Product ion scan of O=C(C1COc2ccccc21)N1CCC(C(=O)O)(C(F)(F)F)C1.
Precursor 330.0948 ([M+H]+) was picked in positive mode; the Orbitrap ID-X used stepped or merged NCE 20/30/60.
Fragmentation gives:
- dominant: 91.0538 [C7H7+]	119.0489 [C8H7O+]	184.0579 [C6H9F3NO2+]
- intermediate: 146.0408 [C6H6F2NO+]	330.0943 [C15H15F3NO4+]
- minor: 98.0396	103.0538 [C8H7+]	118.0458 [C5H6F2N+]	138.0521 [C5H7F3N+]	166.0473 [C6H7F3NO+]
